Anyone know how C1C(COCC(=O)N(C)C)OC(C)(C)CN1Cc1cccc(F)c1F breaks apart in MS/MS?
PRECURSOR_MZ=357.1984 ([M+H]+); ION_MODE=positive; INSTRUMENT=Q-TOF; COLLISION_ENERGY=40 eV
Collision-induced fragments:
84.082,11 86.061,12 104.071,14 109.089,6 126.092,15 127.036,100 146.082,21 182.079,28
Ion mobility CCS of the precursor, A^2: 180.4
